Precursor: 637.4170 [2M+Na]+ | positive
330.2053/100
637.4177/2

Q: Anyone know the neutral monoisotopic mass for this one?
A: 307.2147
Q: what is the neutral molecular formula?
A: C18H29NO3
Q: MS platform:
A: Bruker timsTOF Pro 2
Q: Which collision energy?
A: 20 eV
Q: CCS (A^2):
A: 251.2
